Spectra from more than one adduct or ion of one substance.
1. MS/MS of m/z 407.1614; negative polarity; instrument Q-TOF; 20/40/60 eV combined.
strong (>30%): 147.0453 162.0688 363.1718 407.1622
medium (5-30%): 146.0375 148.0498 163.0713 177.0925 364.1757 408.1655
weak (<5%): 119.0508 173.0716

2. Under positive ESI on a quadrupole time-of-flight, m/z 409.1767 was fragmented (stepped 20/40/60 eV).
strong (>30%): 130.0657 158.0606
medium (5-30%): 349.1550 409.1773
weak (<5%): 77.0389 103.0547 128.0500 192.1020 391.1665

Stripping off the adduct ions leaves 408.1687 from 407.1614 as [M-H]-; 408.1694 from 409.1767 as [M+H]+.
Elemental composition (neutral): C23H24N2O5. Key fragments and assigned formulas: from the [M-H]- precursor, 363.1718 C22H23N2O3-, 177.0925 C11H13O2-, 162.0688 C10H10O2-, 147.0453 C9H7O2-, 146.0375 C9H6O2-. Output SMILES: c1ccc2c(ccn2C)c1C(=O)N1CCc2cc(OC)c(OC)cc2C1CC(=O)O.
